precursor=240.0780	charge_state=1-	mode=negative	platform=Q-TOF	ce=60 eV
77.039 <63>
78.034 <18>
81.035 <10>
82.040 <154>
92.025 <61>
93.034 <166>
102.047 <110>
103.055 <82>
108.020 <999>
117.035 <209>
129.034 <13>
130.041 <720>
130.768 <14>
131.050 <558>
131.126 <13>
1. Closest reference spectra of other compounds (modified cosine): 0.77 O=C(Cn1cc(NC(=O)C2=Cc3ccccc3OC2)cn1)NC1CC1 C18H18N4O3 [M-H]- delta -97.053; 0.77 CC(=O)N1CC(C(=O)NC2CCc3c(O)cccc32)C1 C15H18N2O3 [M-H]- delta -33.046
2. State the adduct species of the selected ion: [M-H]-
3. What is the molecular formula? C13H11N3O2
4. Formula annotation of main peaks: 131.050 C9H7O-, 130.041 C7H4N3-, 117.035 C8H5O-, 108.020 C4H2N3O-, 103.055 C8H7-, 102.047 C8H6-, 93.034 C6H5O-, 82.040 C3H4N3-
5. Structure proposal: O=C(Nc1cc[nH]n1)C1=Cc2ccccc2OC1
